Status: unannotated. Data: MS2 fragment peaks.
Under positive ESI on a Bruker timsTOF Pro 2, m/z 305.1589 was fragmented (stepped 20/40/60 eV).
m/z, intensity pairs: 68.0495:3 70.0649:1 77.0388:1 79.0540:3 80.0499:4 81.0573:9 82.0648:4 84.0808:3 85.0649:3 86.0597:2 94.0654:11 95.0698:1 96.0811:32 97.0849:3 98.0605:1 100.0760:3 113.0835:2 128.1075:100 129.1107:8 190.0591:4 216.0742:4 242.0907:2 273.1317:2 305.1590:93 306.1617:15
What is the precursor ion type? [M+H]+
Composition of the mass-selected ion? C13H20F3N4O+
What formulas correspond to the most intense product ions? 128.1075 C7H14NO+, 96.0811 C6H10N+, 94.0654 C6H8N+, 82.0648 C5H8N+, 80.0499 C5H6N+
What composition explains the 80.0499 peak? C5H6N+
What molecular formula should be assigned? C13H19F3N4O
double_bond_equivalents: 5
Proposed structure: COC1CC(CN(C)c2nccc(C(F)(F)F)n2)N(C)C1
Identity: N-{[(2S,4S)-4-methoxy-1-methylpyrrolidin-2-yl]methyl}-N-methyl-4-(trifluoromethyl)pyrimidin-2-amine
